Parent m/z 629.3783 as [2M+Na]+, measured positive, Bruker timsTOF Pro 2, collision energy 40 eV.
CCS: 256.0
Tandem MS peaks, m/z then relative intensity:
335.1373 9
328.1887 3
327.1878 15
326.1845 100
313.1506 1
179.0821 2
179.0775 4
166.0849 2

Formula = C17H25N3O2
Fragments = 326.1845 C17H25N3NaO2+
Smiles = CCN(CC)C(=O)CNC(=O)N1CCC(c2ccccc2)C1
